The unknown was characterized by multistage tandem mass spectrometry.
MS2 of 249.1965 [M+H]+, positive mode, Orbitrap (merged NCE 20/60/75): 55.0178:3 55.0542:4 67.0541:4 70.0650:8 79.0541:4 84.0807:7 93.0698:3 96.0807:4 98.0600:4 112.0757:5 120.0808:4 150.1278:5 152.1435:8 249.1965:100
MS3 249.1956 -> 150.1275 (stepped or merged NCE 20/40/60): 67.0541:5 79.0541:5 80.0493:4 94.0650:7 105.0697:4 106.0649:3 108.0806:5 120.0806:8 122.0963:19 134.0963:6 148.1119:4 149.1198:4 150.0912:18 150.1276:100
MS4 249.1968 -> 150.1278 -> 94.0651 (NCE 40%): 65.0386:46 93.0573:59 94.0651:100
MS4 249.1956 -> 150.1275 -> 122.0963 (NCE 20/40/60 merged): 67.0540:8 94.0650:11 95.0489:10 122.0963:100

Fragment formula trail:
C15H25N2O+ -(C5H9NO)-> C10H16N+ -(C4H8)-> C6H8N+
C15H25N2O+ -(C5H9NO)-> C10H16N+ -(C2H4)-> C8H12N+
{"formula": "C15H24N2O", "class": "Matrine alkaloids", "smiles": "O=C1CCCC2C3CCCN4CCCC(CN12)C34", "main_family": "Fabaceae"}
